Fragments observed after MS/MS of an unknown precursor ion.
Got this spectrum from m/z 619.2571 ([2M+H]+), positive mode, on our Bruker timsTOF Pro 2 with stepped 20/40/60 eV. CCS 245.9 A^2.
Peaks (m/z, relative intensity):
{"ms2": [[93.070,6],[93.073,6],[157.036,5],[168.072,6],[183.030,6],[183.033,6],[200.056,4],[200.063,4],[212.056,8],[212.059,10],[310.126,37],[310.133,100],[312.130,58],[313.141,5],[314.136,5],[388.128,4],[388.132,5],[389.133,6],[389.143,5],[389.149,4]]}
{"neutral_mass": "309.1244", "precursor_ion": "C30H41Cl2N6O4+", "fragments": "183.033 C8H8ClN2O+; 93.070 C7H9+", "formula": "C15H20ClN3O2", "rdbe": "7", "name": "7-[5-chloro-2-(propan-2-yl)pyrimidine-4-carbonyl]-2-oxa-7-azaspiro[4.4]nonane", "smiles": "CC(C)c1ncc(Cl)c(C(=O)N2CCC3(CCOC3)C2)n1"}
